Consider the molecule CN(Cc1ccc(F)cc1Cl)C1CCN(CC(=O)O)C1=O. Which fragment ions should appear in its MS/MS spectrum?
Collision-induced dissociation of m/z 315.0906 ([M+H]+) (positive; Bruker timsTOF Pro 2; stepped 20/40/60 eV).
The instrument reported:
107.030 7 C7H4F+
108.037 5 C7H5F+
116.991 2
143.006 100 C7H5ClF+
171.077 7 C7H11N2O3+
200.064 4 C10H12ClFN+
315.091 18 C14H17ClFN2O3+
